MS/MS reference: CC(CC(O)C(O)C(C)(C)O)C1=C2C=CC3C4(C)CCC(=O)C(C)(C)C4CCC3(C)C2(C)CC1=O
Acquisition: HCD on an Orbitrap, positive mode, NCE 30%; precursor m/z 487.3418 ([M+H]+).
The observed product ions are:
"m/e","INTENSITY","ion"
"353.247","0.05","C24H33O2+"
"367.263","0.03","C25H35O2+"
"381.279","0.02","C26H37O2+"
"395.258","0.07","C26H35O3+"
"397.273","1.00","C26H37O3+"
"433.310","0.03","C30H41O2+"
"451.321","0.22","C30H43O3+"
"469.331","0.06","C30H45O4+"
